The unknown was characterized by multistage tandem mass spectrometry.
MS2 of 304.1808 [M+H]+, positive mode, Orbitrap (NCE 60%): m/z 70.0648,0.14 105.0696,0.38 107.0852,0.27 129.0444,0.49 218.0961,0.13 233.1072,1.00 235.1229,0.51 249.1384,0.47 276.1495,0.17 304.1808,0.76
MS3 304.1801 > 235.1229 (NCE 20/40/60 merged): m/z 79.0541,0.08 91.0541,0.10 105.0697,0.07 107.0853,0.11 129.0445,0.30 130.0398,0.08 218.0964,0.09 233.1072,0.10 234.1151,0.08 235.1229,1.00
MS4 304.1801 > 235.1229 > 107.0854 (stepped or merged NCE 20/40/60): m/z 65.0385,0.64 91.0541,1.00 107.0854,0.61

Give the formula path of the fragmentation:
C20H22N3+ -(C4H7N)-> C16H15N2+ -(C8H4N2)-> C8H11+
formula	C20H21N3
smiles	Cc1ccc(-c2nnc(N3CCCC3)c3ccccc23)cc1C
